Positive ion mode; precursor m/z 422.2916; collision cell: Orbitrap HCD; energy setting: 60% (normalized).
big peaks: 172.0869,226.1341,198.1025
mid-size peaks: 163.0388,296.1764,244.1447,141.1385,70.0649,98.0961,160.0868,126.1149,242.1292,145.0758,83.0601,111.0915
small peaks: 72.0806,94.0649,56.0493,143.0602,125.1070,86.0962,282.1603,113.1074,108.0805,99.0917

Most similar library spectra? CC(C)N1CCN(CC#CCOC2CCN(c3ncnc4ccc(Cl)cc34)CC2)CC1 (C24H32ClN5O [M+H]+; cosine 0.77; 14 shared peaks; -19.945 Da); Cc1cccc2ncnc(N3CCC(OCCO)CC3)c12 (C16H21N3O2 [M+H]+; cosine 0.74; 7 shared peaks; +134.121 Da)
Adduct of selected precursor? [M+H]+
Exact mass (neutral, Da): 421.2842
Which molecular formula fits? C25H35N5O
Identify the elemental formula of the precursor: C25H36N5O+
Which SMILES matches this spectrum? Cc1nnc(N2CCC(OCC#CCN3CCN(C(C)C)CC3)CC2)c2ccccc12
